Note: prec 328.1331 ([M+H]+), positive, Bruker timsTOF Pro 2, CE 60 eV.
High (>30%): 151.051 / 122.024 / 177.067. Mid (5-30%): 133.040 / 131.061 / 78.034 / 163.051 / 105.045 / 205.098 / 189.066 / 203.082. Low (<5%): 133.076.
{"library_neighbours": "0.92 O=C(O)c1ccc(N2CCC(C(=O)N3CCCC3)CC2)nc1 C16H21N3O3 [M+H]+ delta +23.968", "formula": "C14H21N3O4S", "smiles": "CCOC(=O)c1ccc(N2CCC(NS(C)(=O)=O)CC2)nc1"}
